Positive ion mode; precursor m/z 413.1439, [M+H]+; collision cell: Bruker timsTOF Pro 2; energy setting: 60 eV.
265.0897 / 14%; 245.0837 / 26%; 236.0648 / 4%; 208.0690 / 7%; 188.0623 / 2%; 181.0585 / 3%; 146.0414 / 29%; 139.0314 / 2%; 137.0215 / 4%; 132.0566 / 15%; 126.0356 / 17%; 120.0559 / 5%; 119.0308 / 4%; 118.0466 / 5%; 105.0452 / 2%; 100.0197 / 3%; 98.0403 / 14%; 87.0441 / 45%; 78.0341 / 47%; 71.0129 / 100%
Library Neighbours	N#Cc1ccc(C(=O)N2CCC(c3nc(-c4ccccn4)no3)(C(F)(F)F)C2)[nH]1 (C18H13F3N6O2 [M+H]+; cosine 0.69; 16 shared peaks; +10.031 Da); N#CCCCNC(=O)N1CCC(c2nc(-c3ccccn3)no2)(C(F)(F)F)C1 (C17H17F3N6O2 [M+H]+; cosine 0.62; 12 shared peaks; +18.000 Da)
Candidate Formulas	C18H19F3N4O4 (+1.9 ppm), C18H28ClF2O4P (-3.8 ppm), C15H29ClF3O5P (-6.5 ppm); 190 CHNOPSFCl formulas within 10 ppm
Formula	C18H19F3N4O4
Smiles	O=C(CC1OCCCO1)N1CCC(c2nc(-c3ccccn3)no2)(C(F)(F)F)C1
